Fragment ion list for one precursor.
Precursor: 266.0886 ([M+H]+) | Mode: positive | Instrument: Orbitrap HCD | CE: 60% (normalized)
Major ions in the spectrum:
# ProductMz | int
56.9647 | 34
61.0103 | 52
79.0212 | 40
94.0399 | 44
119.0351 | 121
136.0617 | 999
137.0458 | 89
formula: C10H11N5O4
class: Purines and purine derivatives
smiles: O(C(C=O)CO)C(C=O)n1cnc2c(N)ncnc21
name: Adenosine dialdehyde
